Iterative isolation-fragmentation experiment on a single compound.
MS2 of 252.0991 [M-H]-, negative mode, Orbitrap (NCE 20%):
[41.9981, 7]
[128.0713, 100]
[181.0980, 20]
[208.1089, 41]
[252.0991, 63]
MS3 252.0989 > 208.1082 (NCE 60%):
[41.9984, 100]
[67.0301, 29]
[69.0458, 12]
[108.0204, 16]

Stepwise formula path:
C11H14N3O4- -(CO2)-> C10H14N3O2-
Which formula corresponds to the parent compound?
C11H15N3O4
Write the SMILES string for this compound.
O=C(O)Cn1cc(NC(=O)C2CCCCO2)cn1
